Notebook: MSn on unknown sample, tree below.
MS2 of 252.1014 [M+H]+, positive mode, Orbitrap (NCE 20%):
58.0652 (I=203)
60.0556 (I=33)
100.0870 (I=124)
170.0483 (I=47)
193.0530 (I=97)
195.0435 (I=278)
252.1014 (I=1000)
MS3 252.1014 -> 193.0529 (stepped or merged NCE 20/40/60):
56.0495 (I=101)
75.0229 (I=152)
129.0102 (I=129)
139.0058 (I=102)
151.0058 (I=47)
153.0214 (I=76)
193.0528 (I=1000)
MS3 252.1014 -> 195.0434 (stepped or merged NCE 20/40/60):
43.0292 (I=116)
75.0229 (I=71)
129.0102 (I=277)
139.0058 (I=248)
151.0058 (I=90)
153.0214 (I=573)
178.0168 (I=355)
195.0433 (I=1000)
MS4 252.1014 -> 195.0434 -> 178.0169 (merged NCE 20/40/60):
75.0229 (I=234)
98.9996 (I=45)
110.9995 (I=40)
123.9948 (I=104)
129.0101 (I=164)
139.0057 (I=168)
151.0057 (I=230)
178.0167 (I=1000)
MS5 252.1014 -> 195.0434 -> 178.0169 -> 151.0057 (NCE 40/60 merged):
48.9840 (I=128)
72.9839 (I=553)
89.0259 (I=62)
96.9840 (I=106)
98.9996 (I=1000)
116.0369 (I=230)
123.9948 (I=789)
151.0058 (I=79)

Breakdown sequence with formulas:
C11H15ClN5+ -(CH5N3)-> C10H10ClN2+
C11H15ClN5+ -(C3H7N)-> C8H8ClN4+ -(H3N)-> C8H5ClN3+ -(CHN)-> C7H4ClN2+
{"formula": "C11H14ClN5", "class": "Aminotriazines", "name": "Cycloguanil", "smiles": "CC1(C)N=C(N)N=C(N)N1c1ccc(Cl)cc1"}
